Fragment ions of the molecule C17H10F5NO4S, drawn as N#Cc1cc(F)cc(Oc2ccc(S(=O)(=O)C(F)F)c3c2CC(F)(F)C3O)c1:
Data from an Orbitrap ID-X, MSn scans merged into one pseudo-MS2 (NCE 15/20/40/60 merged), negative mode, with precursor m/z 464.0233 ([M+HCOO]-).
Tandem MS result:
strong (>30%): 398.010 136.020 284.052 264.046 347.005 348.013
medium (5-30%): 368.019 244.040 163.020 236.051 216.045 208.056
